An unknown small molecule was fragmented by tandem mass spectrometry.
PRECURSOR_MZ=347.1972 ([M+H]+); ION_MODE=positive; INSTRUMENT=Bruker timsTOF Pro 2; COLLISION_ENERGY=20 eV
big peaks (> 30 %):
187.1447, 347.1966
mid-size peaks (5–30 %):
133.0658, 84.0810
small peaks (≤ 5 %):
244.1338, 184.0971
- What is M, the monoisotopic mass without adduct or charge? 346.1893
- Precursor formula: C19H27N2O4+
- Fragment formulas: 187.1447 C9H19N2O2+, 133.0658 C9H9O+, 84.0810 C5H10N+
- How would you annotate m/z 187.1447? C9H19N2O2+
- What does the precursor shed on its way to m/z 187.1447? C10H8O2
- Which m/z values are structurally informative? 84.0810 = tetrahydropyridinium (piperidine type)
- Which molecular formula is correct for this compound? C19H26N2O4
- IHD? 8
- Moieties: amide, phenol, carbamate, benzene ring, piperidine
- Suggested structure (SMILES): C1(N(C)C(=O)OCC)CCN(C(=O)C2CCc3cccc(O)c32)CC1
- Identify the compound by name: ethyl N-[1-(7-hydroxy-2,3-dihydro-1H-indene-1-carbonyl)piperidin-4-yl]-N-methylcarbamate
